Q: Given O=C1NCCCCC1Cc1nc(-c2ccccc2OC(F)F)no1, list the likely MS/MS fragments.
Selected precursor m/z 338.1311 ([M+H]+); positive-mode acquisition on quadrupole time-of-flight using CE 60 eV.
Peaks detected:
strong (>30%): 98.0975 102.0347 120.0453 126.0920 147.0564 173.0353
medium (5-30%): 77.0400 79.0555 81.0709 82.0662 83.0861 84.0822 92.0503 132.0458 154.0869 159.0551
